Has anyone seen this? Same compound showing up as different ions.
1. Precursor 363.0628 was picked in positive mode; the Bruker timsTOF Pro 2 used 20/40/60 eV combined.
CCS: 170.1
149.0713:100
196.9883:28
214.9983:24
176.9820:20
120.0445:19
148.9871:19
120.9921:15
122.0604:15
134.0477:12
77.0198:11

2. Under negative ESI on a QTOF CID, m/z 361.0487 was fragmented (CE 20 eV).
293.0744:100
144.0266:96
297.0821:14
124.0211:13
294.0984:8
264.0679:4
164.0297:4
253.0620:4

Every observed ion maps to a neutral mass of 362.0555 from 363.0628 as [M+H]+; 362.0560 from 361.0487 as [M-H]-.
{"formula": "C14H13F3N2O4S", "name": "3-[3-(2-methoxyphenyl)-1,2,4-oxadiazol-5-yl]-4-(trifluoromethyl)-1lambda6-thiolane-1,1-dione", "smiles": "COc1ccccc1-c1noc(C2CS(=O)(=O)CC2C(F)(F)F)n1"}
